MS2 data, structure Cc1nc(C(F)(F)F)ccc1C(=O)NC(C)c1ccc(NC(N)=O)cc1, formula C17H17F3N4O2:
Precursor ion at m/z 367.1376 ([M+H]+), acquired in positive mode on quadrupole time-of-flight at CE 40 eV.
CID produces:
103.055 3
120.081 100
146.061 3
163.087 19
188.033 5 C8H5F3NO+
205.059 3 C8H8F3N2O+
CCS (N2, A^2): 169.1
